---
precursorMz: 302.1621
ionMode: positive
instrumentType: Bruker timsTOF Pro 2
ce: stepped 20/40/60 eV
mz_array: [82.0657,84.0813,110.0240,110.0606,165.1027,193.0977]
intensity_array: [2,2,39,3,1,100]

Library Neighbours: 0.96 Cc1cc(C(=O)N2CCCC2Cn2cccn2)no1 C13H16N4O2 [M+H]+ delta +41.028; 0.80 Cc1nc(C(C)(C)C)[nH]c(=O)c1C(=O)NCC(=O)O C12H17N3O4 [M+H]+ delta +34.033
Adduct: [M+H]+
Formula: C15H19N5O2
Fragments: 193.0977 C10H13N2O2+; 110.0240 C5H4NO2+
Name: 4-cyclopropyl-1-{[(2S)-1-(5-methyl-1,2-oxazole-3-carbonyl)pyrrolidin-2-yl]methyl}-1H-1,2,3-triazole
Smiles: Cc1cc(C(=O)N2CCCC2Cn2cc(C3CC3)nn2)no1
